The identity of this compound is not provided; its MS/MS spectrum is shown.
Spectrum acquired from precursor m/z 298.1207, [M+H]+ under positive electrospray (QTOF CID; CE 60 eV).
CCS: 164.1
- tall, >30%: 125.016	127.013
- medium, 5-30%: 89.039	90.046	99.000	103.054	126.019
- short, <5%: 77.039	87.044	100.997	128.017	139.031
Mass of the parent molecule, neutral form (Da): 297.1132. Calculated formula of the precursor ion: C15H21ClNO3+. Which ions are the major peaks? 125.016 C7H6Cl+; 89.039 C7H5+. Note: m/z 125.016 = C7H6Cl+. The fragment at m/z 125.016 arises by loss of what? C8H15NO3. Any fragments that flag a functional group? 125.016 = chlorobenzyl, 77.039 = phenyl. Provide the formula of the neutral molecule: C15H20ClNO3. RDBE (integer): 6. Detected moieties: amide; benzene ring; aryl chloride. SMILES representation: CC(C)C(NC(=O)C1COCCO1)c1ccccc1Cl. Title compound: N-[1-(2-chlorophenyl)-2-methylpropyl]-1,4-dioxane-2-carboxamide.
